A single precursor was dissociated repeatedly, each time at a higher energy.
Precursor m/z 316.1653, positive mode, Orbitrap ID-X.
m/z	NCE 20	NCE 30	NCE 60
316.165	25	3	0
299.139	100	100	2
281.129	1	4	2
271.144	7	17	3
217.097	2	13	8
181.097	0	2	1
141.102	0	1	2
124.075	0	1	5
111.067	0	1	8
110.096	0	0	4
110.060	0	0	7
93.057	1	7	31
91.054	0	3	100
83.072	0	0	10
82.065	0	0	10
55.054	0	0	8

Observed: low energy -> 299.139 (C17H19N2O3+) base peak; high energy -> 91.054 (C7H7+) base peak.
Q: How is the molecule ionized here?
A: [M+H]+
Q: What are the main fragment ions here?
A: 299.139 C17H19N2O3+; 271.144 C16H19N2O2+; 217.097 C12H13N2O2+; 93.057 C6H7N+; 91.054 C7H7+; 82.065 C5H8N+
Q: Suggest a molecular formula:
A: C17H21N3O3
Q: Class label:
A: Organic acids and derivatives > Carboxylic acids and derivatives > Amino acids, peptides, and analogues
Q: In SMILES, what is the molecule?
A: NC(=O)C1CCN(C2CC(=O)N(Cc3ccccc3)C2=O)CC1
